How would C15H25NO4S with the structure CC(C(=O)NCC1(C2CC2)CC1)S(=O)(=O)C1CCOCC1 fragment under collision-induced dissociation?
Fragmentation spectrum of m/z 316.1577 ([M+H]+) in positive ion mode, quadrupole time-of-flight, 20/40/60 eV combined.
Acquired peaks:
- 30-100%: 95.086	167.131	316.158
- 5-30%: 67.055	74.061	82.066	85.066	93.070	112.113	124.076	138.022	138.092	152.108	168.139	222.080
Collision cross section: 172.2
